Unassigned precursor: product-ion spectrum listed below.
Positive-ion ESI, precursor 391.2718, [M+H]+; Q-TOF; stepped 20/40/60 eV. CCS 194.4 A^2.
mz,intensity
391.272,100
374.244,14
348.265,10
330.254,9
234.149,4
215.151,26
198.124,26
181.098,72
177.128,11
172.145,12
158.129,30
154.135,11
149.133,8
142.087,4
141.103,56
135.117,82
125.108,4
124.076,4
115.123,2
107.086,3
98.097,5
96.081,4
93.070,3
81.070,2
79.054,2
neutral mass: 390.2631
precursor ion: C21H35N4O3+
fragments: 181.098 C9H13N2O2+; 141.103 C7H13N2O+; 135.117 C10H15+
formula: C21H34N4O3
smiles: C(=O)(CNC(=O)CC12CC3CC(CC(C3)C1)C2)NCC1CCCN(C(N)=O)C1
